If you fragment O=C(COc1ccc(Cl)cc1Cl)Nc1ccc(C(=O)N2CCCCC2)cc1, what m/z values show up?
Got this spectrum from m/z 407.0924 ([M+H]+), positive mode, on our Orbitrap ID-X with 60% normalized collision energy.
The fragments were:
69.070 137
84.081 52
105.057 151
112.076 85
118.041 61
119.037 37
120.044 107
121.028 44
132.044 44
133.052 166
160.039 999
161.047 44
203.130 41
204.126 139
245.129 548
322.003 39
